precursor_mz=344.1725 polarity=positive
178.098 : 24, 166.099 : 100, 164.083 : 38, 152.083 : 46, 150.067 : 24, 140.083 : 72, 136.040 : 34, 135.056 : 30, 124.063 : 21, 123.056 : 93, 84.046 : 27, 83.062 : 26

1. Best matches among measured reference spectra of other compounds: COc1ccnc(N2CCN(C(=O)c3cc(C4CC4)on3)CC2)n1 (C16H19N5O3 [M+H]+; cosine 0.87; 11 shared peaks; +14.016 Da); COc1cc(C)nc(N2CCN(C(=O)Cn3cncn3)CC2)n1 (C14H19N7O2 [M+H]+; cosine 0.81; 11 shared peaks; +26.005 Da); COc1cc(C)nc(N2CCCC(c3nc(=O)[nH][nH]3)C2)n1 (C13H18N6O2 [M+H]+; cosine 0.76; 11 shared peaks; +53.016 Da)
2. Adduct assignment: [M+H]+
3. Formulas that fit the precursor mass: C17H21N5O3 (+2.3 ppm), C12H22ClN9O (+4.8 ppm), C12H27FN3O5P (-5.9 ppm), C13H27ClFN3O4 (-6.4 ppm), C15H31Cl2NO3 (-8.4 ppm); 41 CHNOPSFCl formulas within 10 ppm
4. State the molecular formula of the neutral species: C17H21N5O3
5. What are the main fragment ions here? 166.099 C8H12N3O+, 140.083 C6H10N3O+, 123.056 C6H7N2O+
6. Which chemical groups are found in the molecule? amide, methoxy, piperazine, pyrimidine
7. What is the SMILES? COc1cc(C)nc(N2CCN(C(=O)c3cc(C4CC4)on3)CC2)n1
8. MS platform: Bruker timsTOF Pro 2
9. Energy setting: 60 eV
10. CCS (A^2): 179.2
